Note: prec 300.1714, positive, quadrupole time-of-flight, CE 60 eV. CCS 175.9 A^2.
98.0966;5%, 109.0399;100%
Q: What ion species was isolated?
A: [M+H]+
Q: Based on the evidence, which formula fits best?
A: C17H21N3O2
Q: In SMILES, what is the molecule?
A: Cc1cc(C(=O)N2CCC(COc3ccccc3)CC2)[nH]n1
Q: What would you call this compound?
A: 1-(3-methyl-1H-pyrazole-5-carbonyl)-4-(phenoxymethyl)piperidine
